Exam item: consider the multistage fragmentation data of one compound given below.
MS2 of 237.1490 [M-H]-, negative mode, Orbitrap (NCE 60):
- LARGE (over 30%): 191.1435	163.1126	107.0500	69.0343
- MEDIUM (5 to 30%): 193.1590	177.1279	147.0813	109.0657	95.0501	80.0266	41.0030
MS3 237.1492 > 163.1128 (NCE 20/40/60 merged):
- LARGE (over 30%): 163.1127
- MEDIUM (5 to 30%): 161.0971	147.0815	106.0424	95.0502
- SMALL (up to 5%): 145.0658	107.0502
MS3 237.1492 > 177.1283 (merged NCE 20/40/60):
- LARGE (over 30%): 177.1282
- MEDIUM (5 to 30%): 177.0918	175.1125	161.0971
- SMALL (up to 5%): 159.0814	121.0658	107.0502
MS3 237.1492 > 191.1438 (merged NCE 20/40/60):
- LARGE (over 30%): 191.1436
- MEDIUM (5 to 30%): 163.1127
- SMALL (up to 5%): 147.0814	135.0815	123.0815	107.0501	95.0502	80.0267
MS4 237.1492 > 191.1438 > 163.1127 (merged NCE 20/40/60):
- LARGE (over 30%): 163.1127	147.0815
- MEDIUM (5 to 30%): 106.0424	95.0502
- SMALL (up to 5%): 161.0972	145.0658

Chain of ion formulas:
C14H21O3- -(C3H6O2)-> C11H15O-
C14H21O3- -(C2H4O2)-> C12H17O-
C14H21O3- -(CH2O2)-> C13H19O- -(C2H4)-> C11H15O-
Q: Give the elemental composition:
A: C14H22O3
Q: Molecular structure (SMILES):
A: CC1(C)CCCC2(C)C=C(C(=O)O)C(O)CC12
Q: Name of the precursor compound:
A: 3-hydroxy-5,5,8a-trimethyl-3,4,4a,6,7,8-hexahydronaphthalene-2-carboxylic acid
